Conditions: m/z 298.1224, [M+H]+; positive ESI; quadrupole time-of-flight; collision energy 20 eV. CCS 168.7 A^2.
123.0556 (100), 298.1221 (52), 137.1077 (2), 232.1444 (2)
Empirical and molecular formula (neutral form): C13H19N3O3S
SMILES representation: C=CCN(C(=O)c1cc(C)nn1C)C1CCS(=O)(=O)C1
